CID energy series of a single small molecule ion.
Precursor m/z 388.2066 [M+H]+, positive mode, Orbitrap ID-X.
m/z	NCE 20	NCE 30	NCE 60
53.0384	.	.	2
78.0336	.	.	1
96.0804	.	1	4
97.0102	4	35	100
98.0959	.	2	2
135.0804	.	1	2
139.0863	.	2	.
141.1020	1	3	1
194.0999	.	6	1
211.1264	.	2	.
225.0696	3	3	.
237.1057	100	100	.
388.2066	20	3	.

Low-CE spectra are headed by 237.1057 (C12H17N2OS+); high-CE spectra are headed by 97.0102 (C5H5S+).
- Assign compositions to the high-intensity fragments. 237.1057 C12H17N2OS+; 97.0102 C5H5S+
- What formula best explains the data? C21H29N3O2S
- SMILES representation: COc1ccc(CCNC(=O)NCC2CCN(Cc3ccsc3)CC2)cc1
